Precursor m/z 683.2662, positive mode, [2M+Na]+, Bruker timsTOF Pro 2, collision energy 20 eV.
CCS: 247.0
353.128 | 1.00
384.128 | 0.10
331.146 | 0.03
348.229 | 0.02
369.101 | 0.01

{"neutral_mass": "330.1380", "formula": "C18H19FN2O3"}
